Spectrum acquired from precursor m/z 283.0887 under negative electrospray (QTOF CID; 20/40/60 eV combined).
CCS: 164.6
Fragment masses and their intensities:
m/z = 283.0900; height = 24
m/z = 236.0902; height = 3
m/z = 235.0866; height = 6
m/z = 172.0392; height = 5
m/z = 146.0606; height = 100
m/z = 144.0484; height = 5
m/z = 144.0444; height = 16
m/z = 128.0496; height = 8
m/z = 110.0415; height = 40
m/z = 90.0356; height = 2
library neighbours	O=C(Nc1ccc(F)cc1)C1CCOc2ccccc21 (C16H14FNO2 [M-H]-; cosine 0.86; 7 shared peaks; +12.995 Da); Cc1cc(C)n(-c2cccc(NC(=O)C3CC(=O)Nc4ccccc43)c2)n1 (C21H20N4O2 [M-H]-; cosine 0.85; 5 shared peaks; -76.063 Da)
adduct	[M-H]-
formula	C16H13FN2O2
smiles	O=C1CC(C(=O)Nc2ccccc2F)c2ccccc2N1
